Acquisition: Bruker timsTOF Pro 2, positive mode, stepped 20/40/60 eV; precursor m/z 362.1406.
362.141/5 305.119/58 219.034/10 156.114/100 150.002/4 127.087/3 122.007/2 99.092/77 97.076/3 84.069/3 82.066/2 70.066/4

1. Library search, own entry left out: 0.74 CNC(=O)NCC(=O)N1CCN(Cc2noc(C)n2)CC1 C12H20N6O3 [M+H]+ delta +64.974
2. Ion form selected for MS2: [M+H]+
3. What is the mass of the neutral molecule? 361.1321
4. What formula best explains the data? C15H19N7O2S
5. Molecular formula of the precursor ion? C15H20N7O2S+
6. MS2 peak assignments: 305.119 C13H17N6OS+; 156.114 C7H14N3O+; 99.092 C5H11N2+
7. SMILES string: CNC(=O)N1CCN(Cc2nnc3n(C)c(=O)c4sccc4n23)CC1
